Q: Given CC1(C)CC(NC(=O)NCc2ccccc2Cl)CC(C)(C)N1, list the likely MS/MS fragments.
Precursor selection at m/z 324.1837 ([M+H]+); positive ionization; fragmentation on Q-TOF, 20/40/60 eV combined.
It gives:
81.0700   11 = C6H9+; 84.0809   60 = C5H10N+; 123.1174   21 = C9H15+; 125.0157   9 = C7H6Cl+; 140.1441   9 = C9H18N+; 157.1706   16 = C9H21N2+; 183.1499   14 = C10H19N2O+; 251.0953   12 = C13H16ClN2O+;
307.1574   6 = C17H24ClN2O+; 324.1842   100 = C17H27ClN3O+
CCS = 175.8
